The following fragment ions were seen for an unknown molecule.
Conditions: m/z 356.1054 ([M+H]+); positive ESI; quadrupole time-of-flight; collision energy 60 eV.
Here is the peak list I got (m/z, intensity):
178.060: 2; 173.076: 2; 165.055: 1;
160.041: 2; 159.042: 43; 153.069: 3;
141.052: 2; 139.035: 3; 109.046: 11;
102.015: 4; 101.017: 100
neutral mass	355.0966
precursor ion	C16H17F3N3OS+
fragments	159.042 C8H6F3+
formula	C16H16F3N3OS
rdbe	9
groups	amide; benzene ring; trifluoromethyl
smiles	Cc1nnsc1C(=O)NC1CCCC1c1ccccc1C(F)(F)F
